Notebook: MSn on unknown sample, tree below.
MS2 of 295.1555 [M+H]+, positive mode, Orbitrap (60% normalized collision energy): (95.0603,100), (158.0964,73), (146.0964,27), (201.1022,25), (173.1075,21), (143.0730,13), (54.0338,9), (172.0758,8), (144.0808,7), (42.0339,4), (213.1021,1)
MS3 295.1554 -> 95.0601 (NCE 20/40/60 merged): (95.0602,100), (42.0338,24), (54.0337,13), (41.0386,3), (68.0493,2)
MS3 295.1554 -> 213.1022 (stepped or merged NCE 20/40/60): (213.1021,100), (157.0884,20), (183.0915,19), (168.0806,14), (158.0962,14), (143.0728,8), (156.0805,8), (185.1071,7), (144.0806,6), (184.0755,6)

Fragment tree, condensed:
C17H19N4O+ -(C12H12N2O)-> C5H7N2+
C17H19N4O+ -(C4H6N2)-> C13H13N2O+
- Provide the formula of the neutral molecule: C17H18N4O
- Compound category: Indoles and derivatives / N-alkylindoles
- Compound: alosetron
- Please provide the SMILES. Cc1[nH]cnc1CN1CCc2c(c3ccccc3n2C)C1=O
